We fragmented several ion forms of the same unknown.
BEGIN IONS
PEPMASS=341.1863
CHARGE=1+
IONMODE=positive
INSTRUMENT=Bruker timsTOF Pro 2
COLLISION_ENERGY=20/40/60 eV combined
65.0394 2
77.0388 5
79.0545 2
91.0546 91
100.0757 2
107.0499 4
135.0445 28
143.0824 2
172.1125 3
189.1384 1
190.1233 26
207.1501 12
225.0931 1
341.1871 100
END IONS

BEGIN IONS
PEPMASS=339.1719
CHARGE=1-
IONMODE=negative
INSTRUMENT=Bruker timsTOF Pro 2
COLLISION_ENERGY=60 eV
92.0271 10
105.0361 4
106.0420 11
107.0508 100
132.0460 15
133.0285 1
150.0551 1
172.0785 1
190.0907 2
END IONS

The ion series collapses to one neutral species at 340.1790 from 341.1863 as [M+H]+, 340.1792 from 339.1719 as [M-H]-.
FORMULA	C20H24N2O3
FRAGMENTS	from the [M+H]+ precursor, 207.1501 C12H19N2O+, 190.1233 C12H16NO+, 135.0445 C8H7O2+, 91.0546 C7H7+, 77.0388 C6H5+
SMILES	Cc1ccc(C(=O)NCC2CC(O)CN2Cc2ccccc2)c(O)c1
